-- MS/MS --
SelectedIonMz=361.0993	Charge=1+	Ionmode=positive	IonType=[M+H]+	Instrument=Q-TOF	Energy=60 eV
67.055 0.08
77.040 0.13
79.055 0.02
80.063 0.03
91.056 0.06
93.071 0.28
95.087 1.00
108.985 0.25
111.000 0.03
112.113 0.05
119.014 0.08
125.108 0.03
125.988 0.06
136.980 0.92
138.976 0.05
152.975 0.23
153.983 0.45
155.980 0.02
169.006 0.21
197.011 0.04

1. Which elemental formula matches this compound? C15H21ClN2O4S
2. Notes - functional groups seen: ester, methoxy, primary amine, sulfonamide, benzene ring, aryl chloride
3. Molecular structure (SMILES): COC(=O)c1ccc(S(=O)(=O)NC2CCCCC2CN)cc1Cl
